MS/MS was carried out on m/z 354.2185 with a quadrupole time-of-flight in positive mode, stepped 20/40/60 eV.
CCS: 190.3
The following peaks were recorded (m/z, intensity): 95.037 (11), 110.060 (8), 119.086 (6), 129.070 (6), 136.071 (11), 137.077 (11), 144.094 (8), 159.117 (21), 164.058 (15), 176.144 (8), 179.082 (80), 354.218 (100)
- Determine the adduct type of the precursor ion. [M+H]+
- Elemental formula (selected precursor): C21H28N3O2+
- Calculated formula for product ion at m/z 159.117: C12H15+
- Which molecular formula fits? C21H27N3O2
- Resolved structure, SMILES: COc1cnccc1C(C)NC(=O)N1CCCC1c1c(C)cccc1C
